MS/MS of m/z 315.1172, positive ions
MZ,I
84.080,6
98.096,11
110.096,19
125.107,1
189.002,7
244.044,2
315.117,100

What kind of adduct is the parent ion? [M+H]+
What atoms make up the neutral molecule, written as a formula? C14H19FN2O3S
Identify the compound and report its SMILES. COc1ccc(S(=O)(=O)N2CC(N3CCCC3)C2)cc1F
Instrument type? Orbitrap ID-X
CE: 20% (normalized)
